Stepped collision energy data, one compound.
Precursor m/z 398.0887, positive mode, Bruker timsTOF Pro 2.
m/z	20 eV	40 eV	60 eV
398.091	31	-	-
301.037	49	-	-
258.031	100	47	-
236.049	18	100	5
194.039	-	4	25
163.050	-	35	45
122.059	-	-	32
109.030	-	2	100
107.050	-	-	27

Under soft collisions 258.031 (C10H9N3NaO2S+) leads; under hard collisions 109.030 (C6H5O2+) leads.
Identify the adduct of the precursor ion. [M+Na]+. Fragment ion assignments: 301.037 C11H10N4NaO3S+, 258.031 C10H9N3NaO2S+, 236.049 C10H10N3O2S+, 194.039 C8H8N3OS+, 163.050 C8H7N2O2+, 109.030 C6H5O2+. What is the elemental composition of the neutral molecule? C16H17N5O4S. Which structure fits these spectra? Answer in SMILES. Cc1occc1-c1nnc(SCC(=O)NC(=O)NCc2ccco2)n1C.
